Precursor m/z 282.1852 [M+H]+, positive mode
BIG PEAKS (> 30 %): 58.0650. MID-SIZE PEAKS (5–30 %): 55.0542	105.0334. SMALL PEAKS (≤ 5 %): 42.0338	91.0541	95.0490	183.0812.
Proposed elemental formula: C19H23NO. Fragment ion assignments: 105.0334 C7H5O+, 58.0650 C3H8N+, 55.0542 C4H7+. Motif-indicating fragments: 58.0650 = dimethyliminium. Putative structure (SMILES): CN(C)CC1CCOC1(c1ccccc1)c1ccccc1. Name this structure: Blarcamesine. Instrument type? Orbitrap ID-X. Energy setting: 60% (normalized).
